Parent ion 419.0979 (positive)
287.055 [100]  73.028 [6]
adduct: [M+H]+
neutral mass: 418.0900
candidate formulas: C19H16F2N4O3S (-1.2 ppm), C20H18O10 (+1.5 ppm), C17H10F4N8O (-1.8 ppm), C15H25Cl2F5OS (-4.1 ppm), C17H15F5N4OS (+4.7 ppm); 129 CHNOPSFCl formulas within 5 ppm
formula: C20H18O10
precursor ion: C20H19O10+
np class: Shikimates and Phenylpropanoids > Flavonoids
smiles: c1cc(O)ccc1-c1oc2cc(O)cc(O)c2c(=O)c1OC1OCC(O)C(O)C1O
reported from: Rosa gallica, Rosa chinensis
instrument: Orbitrap ID-X
collision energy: NCE 15%
